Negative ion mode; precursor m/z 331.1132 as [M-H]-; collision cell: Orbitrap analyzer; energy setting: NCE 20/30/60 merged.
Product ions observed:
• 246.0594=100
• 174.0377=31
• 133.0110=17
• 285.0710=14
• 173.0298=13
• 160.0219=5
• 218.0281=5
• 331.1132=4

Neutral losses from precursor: C2H6O (ethanol) to 285.0710. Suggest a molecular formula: C17H20N2O3S. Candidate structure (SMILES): CCCNC(=O)Nc1cc(-c2ccccc2)sc1C(=O)OCC.
